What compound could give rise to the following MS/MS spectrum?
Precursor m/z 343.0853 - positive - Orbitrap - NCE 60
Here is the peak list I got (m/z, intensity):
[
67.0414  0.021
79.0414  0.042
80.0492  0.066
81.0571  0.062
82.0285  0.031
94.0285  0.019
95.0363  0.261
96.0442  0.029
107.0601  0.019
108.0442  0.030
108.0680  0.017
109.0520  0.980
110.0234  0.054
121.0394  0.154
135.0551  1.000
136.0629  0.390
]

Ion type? [M+H]+
Candidate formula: C16H14N4O3S
Putative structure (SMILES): O=S(=O)(c1cnn(-c2ccccc2)c1)N1CCOc2ccncc21
